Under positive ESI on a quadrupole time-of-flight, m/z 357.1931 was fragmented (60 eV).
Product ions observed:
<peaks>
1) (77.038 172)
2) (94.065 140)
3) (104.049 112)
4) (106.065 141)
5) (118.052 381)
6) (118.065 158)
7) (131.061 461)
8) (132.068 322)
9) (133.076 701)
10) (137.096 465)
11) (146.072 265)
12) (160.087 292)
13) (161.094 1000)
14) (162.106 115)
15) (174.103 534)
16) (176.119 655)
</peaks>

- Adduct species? [M+H]+
- Mass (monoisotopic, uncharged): 356.1848
- PRECURSOR_FORMULA: C19H25N4O3+
- Molecular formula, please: C19H24N4O3
- Assigned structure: COc1ccccc1OCC(=O)N1CCCC1c1ccc(N(C)C)nn1
